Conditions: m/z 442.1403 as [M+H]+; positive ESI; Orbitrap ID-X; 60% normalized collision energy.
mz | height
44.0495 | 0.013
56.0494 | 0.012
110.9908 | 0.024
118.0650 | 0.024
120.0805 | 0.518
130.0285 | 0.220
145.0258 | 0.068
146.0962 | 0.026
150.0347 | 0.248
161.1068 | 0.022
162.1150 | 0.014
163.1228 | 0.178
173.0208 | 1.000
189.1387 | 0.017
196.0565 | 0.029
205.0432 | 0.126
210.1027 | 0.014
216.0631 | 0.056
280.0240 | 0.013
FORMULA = C20H22F3N3O3S
PRECURSOR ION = C20H23F3N3O3S+
SMILES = O=C(NCCS(=O)(=O)N1CCN(c2ccccc2)CC1)c1ccccc1C(F)(F)F
